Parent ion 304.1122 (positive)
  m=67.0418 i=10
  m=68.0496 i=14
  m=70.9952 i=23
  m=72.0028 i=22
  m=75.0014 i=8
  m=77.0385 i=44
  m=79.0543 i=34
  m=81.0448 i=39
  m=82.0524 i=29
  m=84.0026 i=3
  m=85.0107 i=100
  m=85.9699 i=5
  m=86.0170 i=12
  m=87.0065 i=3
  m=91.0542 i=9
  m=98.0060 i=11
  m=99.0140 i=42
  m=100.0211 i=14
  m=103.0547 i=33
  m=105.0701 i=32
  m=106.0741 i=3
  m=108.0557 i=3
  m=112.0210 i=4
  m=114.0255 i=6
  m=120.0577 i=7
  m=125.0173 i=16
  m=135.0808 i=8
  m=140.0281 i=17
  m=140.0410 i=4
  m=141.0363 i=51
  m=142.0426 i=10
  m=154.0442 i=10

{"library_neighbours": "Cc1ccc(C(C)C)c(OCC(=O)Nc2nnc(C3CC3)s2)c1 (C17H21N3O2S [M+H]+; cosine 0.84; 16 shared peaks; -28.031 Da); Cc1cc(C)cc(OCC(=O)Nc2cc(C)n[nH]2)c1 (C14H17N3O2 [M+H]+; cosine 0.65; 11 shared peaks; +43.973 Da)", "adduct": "[M+H]+", "neutral_mass": "303.1041", "formula": "C15H17N3O2S", "smiles": "CCc1ccccc1OCC(=O)Nc1nnc(C2CC2)s1", "instrument": "Bruker timsTOF Pro 2", "collision_energy": "60 eV", "ccs": "175.5"}
